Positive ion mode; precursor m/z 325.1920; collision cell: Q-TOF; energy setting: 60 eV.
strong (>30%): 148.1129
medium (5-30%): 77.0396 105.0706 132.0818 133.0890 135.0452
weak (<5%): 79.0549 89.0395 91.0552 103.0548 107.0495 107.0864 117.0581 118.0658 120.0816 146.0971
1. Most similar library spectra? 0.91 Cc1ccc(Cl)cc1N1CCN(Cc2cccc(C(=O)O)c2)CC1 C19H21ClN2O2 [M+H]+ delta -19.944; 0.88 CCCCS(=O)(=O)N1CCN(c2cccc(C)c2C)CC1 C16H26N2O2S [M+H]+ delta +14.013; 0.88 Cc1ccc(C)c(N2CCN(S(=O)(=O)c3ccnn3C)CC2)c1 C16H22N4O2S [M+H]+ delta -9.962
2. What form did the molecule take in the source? [M+H]+
3. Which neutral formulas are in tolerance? C10H25FN8OS (-2.7 ppm), C20H24N2O2 (+2.9 ppm), C13H21FN8O (+7.7 ppm), C13H29FN4S2 (+9.1 ppm); 27 CHNOPSFCl formulas within 10 ppm
4. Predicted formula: C20H24N2O2
5. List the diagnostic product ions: 91.0552 = benzyl/tropylium, 77.0396 = phenyl
6. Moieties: carboxylic acid, tertiary amine, aniline nitrogen, benzene ring, piperazine
7. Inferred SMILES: Cc1cccc(N2CCN(Cc3cccc(C(=O)O)c3)CC2)c1C
